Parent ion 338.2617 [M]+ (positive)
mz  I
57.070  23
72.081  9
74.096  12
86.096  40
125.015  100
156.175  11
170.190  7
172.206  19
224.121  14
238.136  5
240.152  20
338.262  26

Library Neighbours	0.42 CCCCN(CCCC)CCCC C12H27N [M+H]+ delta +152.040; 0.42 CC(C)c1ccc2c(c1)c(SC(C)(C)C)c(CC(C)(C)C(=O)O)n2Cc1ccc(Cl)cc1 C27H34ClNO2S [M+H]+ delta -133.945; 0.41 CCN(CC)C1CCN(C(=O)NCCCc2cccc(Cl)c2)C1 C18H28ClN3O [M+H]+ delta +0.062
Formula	C21H37ClN+
Precursor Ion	C21H37ClN+
Diagnostic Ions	125.015 = chlorobenzyl; 57.070 = butyl cation
Smiles	CCCCCCC[N+](CC)(CC)CCCCc1ccc(Cl)cc1
Name	Clofilium
Instrument	Orbitrap ID-X
Collision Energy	NCE 45%
